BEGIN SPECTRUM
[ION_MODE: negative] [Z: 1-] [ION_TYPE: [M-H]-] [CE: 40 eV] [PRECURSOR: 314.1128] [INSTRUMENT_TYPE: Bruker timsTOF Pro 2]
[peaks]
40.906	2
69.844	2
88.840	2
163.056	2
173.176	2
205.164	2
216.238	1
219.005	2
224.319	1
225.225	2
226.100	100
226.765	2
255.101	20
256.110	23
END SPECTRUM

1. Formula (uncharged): C16H17N3O4
2. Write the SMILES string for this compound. c1(C(=O)O)cccc(C(=O)N2CCC(c3nc(C)no3)CC2)c1
